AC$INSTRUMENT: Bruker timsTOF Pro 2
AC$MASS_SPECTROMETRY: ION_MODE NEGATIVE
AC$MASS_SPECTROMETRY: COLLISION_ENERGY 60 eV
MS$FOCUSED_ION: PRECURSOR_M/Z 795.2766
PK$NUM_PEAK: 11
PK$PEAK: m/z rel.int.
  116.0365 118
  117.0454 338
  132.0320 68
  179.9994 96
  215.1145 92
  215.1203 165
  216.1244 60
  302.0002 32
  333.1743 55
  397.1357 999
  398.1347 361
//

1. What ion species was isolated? [2M-H]-
2. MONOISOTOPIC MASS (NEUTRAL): 398.1413
3. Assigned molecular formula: C20H22N4O3S
4. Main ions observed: 215.1203 C13H15N2O-; 117.0454 C7H5N2-
5. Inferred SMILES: Cc1cc(C(=O)NC2CCCC2)ccc1NS(=O)(=O)c1c[nH]c2ncccc12
